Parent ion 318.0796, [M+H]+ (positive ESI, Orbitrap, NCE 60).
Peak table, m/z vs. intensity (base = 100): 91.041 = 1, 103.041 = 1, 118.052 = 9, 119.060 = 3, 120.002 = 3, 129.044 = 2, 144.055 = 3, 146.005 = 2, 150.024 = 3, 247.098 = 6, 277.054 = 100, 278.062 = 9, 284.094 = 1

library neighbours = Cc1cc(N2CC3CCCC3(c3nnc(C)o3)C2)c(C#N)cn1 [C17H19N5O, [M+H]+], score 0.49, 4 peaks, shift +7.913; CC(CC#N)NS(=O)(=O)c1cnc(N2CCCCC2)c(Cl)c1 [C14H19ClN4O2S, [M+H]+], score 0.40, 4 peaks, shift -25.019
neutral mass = 317.0735
formula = C17H11N5S
fragments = 278.062 C15H10N4S+; 277.054 C15H9N4S+; 247.098 C15H11N4+
smiles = N#CCSc1nc2ccccc2c2nc(-c3ccccc3)nn12
